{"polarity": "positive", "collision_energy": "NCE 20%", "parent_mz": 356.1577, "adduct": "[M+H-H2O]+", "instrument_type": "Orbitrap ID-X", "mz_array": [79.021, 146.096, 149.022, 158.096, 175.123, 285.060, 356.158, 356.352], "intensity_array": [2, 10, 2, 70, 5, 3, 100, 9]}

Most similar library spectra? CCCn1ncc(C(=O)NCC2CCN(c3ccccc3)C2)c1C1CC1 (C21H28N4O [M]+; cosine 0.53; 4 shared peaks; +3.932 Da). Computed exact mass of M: 373.1613. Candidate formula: C17H22F3N3O3. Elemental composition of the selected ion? C17H21F3N3O2+. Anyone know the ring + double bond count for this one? 7. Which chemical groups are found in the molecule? amide; alcohol; pyridine; piperidine; trifluoromethyl. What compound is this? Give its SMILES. CC(C)(NC(=O)C(F)(F)F)C(=O)N1CCC(O)(Cc2ccccn2)CC1.
